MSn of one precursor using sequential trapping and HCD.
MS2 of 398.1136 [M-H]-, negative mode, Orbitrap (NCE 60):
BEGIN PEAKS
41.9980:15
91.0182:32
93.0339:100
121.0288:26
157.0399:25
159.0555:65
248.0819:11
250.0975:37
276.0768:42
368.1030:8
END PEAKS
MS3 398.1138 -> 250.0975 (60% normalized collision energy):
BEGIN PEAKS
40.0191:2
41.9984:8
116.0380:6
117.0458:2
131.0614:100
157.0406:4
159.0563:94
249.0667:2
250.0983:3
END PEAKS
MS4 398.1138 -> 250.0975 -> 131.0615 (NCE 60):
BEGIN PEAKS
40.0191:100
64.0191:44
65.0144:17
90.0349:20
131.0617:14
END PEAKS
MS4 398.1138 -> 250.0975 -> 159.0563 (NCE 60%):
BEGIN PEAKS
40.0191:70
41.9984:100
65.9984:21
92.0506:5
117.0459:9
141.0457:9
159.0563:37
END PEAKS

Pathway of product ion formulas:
C23H16N3O4- -(C8H4O3)-> C15H12N3O- -(C7H5NO)-> C8H7N2-
C23H16N3O4- -(C8H4O3)-> C15H12N3O- -(C6H5N)-> C9H7N2O-
FORMULA	C23H17N3O4
SMILES	Cc1nc2ccccc2c(=O)n1-c1cccc(NC(=O)c2ccc3c(c2)OCO3)c1
